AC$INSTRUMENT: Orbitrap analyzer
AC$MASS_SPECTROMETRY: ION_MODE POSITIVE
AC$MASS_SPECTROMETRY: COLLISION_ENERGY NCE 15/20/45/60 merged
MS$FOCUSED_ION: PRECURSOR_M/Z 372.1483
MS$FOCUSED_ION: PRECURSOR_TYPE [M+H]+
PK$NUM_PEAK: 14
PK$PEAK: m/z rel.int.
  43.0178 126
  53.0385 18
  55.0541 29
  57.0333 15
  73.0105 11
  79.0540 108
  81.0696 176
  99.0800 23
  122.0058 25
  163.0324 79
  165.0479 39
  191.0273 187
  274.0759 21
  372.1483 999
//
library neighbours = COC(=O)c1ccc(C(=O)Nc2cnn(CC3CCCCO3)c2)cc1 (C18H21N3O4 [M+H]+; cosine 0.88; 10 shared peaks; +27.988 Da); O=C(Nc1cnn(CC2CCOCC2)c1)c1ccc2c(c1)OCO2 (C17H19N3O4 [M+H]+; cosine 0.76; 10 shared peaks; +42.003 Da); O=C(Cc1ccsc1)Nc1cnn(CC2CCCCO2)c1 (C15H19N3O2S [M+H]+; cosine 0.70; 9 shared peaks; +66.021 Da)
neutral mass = 371.1416
candidate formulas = C18H21N5O2S (-1.5 ppm), C11H24ClFN7O2P (+2.3 ppm), C15H27F2NO3S2 (+2.6 ppm), C11H23F5N3O3P (+3.5 ppm), C12H27Cl2N7S (-4.2 ppm); 41 CHNOPSFCl formulas within 5 ppm
formula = C18H21N5O2S
precursor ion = C18H22N5O2S+
smiles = Cc1nc(-n2cccc2)sc1C(=O)Nc1cnn(CC2CCCCO2)c1
